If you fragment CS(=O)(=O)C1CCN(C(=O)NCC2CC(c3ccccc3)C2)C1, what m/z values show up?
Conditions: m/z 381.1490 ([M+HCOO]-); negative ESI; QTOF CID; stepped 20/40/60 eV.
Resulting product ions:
[63.9605, 4] "O2S-"
[78.9852, 100] "CH3O2S-"
[203.1213, 9] "C9H19N2OS-"
[335.1434, 34] "C17H23N2O3S-"
[381.1512, 6]
